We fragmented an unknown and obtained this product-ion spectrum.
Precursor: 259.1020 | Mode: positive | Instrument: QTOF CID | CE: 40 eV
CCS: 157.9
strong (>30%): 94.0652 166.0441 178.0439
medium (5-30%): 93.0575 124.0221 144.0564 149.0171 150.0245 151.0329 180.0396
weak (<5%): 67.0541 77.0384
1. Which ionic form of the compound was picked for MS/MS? [M+H]+
2. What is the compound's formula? C13H14N4S
3. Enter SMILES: Cc1cc2c(NCCc3ccc[nH]3)ncnc2s1
